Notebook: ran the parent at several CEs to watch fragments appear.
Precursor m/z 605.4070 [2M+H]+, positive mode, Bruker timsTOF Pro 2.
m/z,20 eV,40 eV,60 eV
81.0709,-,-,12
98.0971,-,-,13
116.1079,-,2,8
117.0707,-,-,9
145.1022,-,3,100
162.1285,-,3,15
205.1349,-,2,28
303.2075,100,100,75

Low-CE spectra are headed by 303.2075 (C18H27N2O2+); high-CE spectra are headed by 145.1022 (C11H13+).
fragments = 303.2075 C18H27N2O2+; 205.1349 C12H17N2O+; 162.1285 C11H16N+; 145.1022 C11H13+; 98.0971 C6H12N+; 81.0709 C6H9+
formula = C18H26N2O2
smiles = O=C(NCCC1Cc2ccccc2C1)NC1CCC(O)CC1
